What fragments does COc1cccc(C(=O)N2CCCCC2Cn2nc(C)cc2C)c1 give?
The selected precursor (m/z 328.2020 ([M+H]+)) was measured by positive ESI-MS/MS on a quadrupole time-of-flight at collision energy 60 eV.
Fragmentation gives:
> 30 %:
77.039 [C6H5+], 107.050 [C7H7O+], 135.044 [C8H7O2+]
5–30 %:
79.055 [C6H7+], 91.055 [C7H7+], 92.026, 121.065, 148.077 [C9H10NO+], 189.115 [C12H15NO+], 217.110 [C13H15NO2+], 232.134 [C14H18NO2+]
≤ 5 %:
82.066 [C5H8N+], 83.074 [C5H9N+], 117.058 [C8H7N+], 133.052 [C8H7NO+], 134.059 [C8H8NO+], 174.092 [C11H12NO+], 188.107 [C12H14NO+]
CCS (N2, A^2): 179.8
